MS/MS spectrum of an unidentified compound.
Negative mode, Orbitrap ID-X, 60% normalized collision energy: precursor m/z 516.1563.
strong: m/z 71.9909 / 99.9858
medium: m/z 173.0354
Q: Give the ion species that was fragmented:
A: [M-H]-
Q: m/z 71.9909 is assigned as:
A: C2H2NS-
Q: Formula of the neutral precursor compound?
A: C23H27N5O7S
Q: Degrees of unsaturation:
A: 13
Q: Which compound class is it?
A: Organic acids and derivatives > Carboxylic acids and derivatives > Amino acids, peptides, and analogues
Q: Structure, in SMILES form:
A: CCN1CCN(C(=O)NC(C(=O)NC2C(=O)N3C2SC(C)(C)C3C(=O)O)c2ccccc2)C(=O)C1=O
Q: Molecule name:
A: piperacillin
